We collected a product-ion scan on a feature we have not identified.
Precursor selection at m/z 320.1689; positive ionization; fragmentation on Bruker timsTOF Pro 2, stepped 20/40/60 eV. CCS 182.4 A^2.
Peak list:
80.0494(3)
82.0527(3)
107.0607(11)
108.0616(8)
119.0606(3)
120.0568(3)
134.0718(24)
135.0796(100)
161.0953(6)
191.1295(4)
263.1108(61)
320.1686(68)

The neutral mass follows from [M+H]+ as 320.1689 - 1.0073 = 319.1616 Da.
Even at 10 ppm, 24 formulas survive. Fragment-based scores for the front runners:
C16H19F2N5 +2.4 ppm, 99%
C15H24ClF2N3 -3.3 ppm, 83%
C11H22FN7OS +8.0 ppm, 97%
Chosen: C16H19F2N5. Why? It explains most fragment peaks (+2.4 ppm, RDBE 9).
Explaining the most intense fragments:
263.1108 C13H13F2N4+, loss of C3H7N
191.1295 C10H15N4+, loss of C6H5F2N
161.0953 C9H11N3+, loss of C7H9F2N2
135.0796 C7H9N3+, loss of C9H11F2N2
134.0718 C7H8N3+, loss of C9H12F2N2
Result: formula C16H19F2N5, SMILES CN1CCN(c2ncc(CNc3ccc(F)cc3F)cn2)CC1
